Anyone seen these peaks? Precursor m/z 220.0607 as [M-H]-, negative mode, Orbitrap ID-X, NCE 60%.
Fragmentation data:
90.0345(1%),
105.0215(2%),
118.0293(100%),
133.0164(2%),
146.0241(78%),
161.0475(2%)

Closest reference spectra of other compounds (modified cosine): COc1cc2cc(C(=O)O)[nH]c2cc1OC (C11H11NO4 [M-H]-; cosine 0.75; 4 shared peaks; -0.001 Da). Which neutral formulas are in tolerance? C6H12ClN5O2 (+0.1 ppm), C6H11F4NO3 (+2.1 ppm), C9H13F2NOS (-2.8 ppm), C11H11NO4 (-3.8 ppm); 5 CHNOPSFCl formulas within 5 ppm. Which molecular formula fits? C11H11NO4. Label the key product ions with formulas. 146.0241 C8H4NO2-. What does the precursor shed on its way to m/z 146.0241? C3H6O2. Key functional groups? carboxylic acid, methoxy, benzene ring, indole. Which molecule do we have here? 5,7-dimethoxy-1H-indole-2-carboxylic Acid. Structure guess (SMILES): COc1cc(OC)c2[nH]c(C(=O)O)cc2c1.
